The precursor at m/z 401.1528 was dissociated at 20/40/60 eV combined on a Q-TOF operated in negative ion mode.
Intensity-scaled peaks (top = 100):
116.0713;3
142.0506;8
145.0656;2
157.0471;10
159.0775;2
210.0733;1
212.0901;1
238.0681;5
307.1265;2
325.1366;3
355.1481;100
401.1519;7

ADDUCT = [M+HCOO]-
FORMULA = C17H22F2N2O4
GROUPS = alcohol; urea; benzene ring
SMILES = O=C(NCC1(CO)COC1)NC1CCCc2cc(OC(F)F)ccc21
